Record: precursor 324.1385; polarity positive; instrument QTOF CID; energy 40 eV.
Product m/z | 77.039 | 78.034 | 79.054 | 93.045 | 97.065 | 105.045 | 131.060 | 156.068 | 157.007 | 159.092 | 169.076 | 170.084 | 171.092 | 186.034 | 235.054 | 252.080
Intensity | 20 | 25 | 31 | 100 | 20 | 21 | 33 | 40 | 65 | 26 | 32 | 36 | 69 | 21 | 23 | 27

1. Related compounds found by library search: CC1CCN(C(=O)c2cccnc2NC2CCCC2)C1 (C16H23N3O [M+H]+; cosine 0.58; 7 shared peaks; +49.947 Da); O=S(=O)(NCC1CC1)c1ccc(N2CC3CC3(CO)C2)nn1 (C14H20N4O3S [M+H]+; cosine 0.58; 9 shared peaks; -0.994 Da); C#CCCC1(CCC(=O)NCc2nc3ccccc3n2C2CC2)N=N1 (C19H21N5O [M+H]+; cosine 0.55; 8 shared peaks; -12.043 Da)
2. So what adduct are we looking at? [M+H]+
3. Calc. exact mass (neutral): 323.1304
4. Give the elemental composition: C15H21N3O3S
5. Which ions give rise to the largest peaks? 171.092 C11H11N2+; 169.076 C11H9N2+; 157.007 C5H5N2O2S+; 93.045 C5H5N2+; 79.054 C6H7+
6. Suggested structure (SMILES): C12(CO)CC1CN(c1ncccc1S(=O)(=O)NCC1CC1)C2
